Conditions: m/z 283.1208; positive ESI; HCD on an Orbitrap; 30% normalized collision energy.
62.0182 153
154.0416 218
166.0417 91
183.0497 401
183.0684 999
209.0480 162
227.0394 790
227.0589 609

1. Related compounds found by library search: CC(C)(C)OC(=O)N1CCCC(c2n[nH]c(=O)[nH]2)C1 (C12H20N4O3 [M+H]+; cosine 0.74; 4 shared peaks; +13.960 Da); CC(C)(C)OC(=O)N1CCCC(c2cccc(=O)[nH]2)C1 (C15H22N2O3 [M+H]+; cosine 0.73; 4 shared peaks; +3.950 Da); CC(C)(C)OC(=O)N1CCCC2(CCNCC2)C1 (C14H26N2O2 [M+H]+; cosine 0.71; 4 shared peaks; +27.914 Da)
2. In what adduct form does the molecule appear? [M+H]+
3. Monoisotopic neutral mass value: 282.1135
4. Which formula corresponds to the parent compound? C14H19ClN2O2
5. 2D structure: CC(C)(C)OC(=O)N1CCc2cc(N)c(Cl)cc2C1
